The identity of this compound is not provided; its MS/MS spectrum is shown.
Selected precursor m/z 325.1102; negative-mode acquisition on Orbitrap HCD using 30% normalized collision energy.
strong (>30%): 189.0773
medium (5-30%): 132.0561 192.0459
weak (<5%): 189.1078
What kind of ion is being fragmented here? [M-H]-. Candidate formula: C17H15FN4O2. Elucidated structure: O=C(Cc1ccccc1F)NCC(=O)Nc1nc2ccccc2[nH]1. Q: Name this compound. N-{[(1H-1,3-BENZODIAZOL-2-YL)CARBAMOYL]METHYL}-2-(2-FLUOROPHENYL)ACETAMIDE.
